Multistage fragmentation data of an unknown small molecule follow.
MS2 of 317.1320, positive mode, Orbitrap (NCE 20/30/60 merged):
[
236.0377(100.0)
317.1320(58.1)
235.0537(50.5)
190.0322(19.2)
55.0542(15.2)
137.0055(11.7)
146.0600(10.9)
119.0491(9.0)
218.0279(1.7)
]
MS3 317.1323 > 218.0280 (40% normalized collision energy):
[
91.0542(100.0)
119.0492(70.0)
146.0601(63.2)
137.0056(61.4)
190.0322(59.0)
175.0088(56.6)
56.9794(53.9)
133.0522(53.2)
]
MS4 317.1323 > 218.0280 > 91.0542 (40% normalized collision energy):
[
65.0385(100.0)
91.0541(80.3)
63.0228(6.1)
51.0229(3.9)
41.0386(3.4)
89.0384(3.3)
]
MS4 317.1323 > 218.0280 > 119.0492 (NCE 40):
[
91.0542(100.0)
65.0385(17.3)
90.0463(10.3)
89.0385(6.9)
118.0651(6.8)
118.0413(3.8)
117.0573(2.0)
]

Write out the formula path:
C17H21N2O2S+ -(C6H13N)-> C11H8NO2S+ -(C4HNO2S)-> C7H7+
Which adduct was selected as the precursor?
[M+H]+
Formula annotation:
C17H20N2O2S
Compound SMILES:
COc1ccccc1-c1nc(C(=O)NC2CCCCC2)cs1
